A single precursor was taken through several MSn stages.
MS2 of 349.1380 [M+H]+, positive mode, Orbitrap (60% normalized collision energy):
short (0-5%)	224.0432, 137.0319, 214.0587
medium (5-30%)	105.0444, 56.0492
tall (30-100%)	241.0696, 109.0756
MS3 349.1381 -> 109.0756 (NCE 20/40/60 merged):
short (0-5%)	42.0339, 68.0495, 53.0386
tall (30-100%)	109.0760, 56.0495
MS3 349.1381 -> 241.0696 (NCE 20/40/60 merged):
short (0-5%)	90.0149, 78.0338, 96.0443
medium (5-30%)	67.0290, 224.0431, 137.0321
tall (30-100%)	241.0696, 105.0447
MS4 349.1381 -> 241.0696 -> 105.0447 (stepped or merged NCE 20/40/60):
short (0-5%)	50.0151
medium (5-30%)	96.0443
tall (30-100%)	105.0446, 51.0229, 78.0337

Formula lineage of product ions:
C16H16F3N6+ -(C10H7F3N4)-> C6H9N2+
C16H16F3N6+ -(C6H8N2)-> C10H8F3N4+ -(C4H3F3N2)-> C6H5N2+
FORMULA	C16H15F3N6
SMILES	Cc1c(CNc2cc(C(F)(F)F)nc(-c3cccnc3)n2)cnn1C
